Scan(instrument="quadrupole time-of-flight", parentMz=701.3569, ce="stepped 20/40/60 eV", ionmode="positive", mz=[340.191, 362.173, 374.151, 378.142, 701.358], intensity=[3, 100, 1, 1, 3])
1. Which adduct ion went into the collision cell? [2M+Na]+
2. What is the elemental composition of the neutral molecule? C21H25NO3
